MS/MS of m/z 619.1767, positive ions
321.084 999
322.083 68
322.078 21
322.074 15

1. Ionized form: [2M+Na]+
2. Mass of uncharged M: 298.0929
3. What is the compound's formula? C14H13F3N2O2
4. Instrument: Bruker timsTOF Pro 2
5. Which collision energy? 20 eV
6. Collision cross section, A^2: 234.0
